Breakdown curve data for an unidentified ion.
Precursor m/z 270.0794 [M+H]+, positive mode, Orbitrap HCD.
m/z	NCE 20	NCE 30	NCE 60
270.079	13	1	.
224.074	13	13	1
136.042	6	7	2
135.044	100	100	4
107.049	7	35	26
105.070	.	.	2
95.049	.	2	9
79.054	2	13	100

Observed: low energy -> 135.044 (C8H7O2+) base peak; high energy -> 79.054 (C6H7+) base peak.
Q: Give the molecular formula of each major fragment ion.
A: 224.074 C11H14NO2S+, 135.044 C8H7O2+, 107.049 C7H7O+, 79.054 C6H7+
Q: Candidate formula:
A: C12H15NO4S
Q: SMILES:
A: O=C(O)C(c1ccccc1)N1CCS(=O)(=O)CC1
